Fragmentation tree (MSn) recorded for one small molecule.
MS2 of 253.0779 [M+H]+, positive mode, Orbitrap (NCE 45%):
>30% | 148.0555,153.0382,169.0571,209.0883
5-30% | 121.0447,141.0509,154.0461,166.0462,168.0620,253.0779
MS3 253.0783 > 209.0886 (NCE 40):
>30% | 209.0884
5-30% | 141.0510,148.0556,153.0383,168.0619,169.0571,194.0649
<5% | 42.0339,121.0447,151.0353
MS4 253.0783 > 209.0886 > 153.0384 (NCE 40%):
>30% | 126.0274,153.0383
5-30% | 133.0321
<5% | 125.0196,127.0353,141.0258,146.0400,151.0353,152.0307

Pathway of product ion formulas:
C12H11F2N2O2+ -(CO2)-> C11H11F2N2+
1. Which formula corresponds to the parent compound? C12H10F2N2O2
2. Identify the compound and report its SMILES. Cc1nn(-c2ccc(F)cc2F)c(C)c1C(=O)O
3. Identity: 1-(2,4-difluorophenyl)-3,5-dimethyl-1H-pyrazole-4-carboxylic acid
